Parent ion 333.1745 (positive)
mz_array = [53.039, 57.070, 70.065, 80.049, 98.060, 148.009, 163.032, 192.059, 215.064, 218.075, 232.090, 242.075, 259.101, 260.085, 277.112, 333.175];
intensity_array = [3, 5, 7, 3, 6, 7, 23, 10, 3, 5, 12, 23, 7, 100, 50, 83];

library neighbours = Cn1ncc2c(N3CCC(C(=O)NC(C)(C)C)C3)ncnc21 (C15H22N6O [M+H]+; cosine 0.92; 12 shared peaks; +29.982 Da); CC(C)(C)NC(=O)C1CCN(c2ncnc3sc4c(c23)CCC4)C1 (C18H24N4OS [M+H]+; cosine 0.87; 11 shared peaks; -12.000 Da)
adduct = [M+H]+
neutral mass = 332.1671
formula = C17H24N4OS
precursor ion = C17H25N4OS+
neutral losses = C4H8 (butene) to 277.112
diagnostic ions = 70.065 = pyrrolinium (proline/pyrrolidine immonium), 57.070 = butyl cation
groups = amide, pyrrolidine, thiophene, pyrimidine
smiles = CCc1cc2c(N3CCC(C(=O)NC(C)(C)C)C3)ncnc2s1
instrument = Orbitrap ID-X, MSn scans merged into one pseudo-MS2
collision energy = stepped or merged NCE 20/40/45/60
